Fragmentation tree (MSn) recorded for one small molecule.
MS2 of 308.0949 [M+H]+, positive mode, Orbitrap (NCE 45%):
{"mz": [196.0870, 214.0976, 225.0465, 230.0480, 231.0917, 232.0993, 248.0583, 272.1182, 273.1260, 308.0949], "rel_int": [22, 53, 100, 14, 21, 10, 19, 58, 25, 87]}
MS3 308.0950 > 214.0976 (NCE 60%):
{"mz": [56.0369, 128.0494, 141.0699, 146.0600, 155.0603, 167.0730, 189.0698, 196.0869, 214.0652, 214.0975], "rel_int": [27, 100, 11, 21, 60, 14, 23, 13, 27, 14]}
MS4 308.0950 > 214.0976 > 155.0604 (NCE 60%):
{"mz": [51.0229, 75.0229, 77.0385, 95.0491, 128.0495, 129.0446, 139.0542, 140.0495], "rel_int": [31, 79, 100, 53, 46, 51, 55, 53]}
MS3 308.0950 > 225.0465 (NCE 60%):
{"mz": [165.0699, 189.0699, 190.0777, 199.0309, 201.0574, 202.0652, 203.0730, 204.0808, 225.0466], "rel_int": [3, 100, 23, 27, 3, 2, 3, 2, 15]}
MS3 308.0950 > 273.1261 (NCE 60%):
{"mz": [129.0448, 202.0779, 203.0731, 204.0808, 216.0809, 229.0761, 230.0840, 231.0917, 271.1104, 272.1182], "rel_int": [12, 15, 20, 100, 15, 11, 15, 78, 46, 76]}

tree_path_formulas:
C18H15ClN3+ -(C3H5N3)-> C15H10Cl+
C18H15ClN3+ -(Cl)-> C18H15N3+
Q: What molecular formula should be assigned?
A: C18H14ClN3
Q: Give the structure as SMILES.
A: Cc1nnc2n1-c1ccccc1C(c1ccc(Cl)cc1)=CC2
